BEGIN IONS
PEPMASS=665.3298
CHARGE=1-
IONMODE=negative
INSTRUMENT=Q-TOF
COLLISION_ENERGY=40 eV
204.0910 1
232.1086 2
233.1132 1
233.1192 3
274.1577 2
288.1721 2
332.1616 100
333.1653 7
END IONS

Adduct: [2M-H]-
Neutral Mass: 333.1689
Formula: C17H23N3O4
Fragments: 332.1616 C17H22N3O4-
Smiles: Cc1ccc(C(=O)NC2CC(N(CC(=O)O)CC3CC3)C2)c(=O)[nH]1
Name: 2-[(cyclopropylmethyl)[3-(6-methyl-2-oxo-1,2-dihydropyridine-3-amido)cyclobutyl]amino]acetic acid
